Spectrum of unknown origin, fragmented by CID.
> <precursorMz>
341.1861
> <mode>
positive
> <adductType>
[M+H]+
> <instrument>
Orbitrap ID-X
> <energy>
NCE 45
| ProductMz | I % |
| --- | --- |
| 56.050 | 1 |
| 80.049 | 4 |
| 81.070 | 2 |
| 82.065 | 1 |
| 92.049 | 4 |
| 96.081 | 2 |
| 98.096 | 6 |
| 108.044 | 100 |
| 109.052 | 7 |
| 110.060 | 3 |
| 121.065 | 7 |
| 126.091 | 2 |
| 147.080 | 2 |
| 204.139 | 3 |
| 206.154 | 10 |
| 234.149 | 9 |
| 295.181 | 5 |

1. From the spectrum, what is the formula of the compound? C20H24N2O3
2. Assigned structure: COc1ccc(CC2CCN(C(=O)C(O)c3cccnc3)CC2)cc1
